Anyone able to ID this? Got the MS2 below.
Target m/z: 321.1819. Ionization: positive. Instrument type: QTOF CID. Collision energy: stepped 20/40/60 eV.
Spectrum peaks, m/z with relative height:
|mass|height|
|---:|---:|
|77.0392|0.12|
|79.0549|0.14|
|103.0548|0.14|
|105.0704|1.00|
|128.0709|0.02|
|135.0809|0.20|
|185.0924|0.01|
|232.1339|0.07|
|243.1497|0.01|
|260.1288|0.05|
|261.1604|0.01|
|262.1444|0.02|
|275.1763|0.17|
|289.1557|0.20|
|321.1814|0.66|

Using [M+H]+, the arithmetic 321.1819 - 1.0073 gives 320.1746 Da for M.
28 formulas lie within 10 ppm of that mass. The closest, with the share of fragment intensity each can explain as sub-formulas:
C10H24N8O2S +1.0 ppm, 86%
C17H24N2O4 +3.2 ppm, 100%
C12H22F2N6O2 -8.1 ppm, 81%
The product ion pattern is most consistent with C17H24N2O4 (mass error +3.2 ppm, RDBE 7).
Top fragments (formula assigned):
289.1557 C16H21N2O3+, loss of methanol (CH4O)
275.1763 C16H23N2O2+, loss of formic acid (or H2O + CO) (CH2O2)
135.0809 C9H11O+, loss of C8H14N2O3
105.0704 C8H9+, loss of C9H16N2O4
79.0549 C6H7+, loss of C11H18N2O4
Result: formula C17H24N2O4, SMILES CNC(=O)C1CCC(C(=O)O)N(Cc2cccc(COC)c2)C1
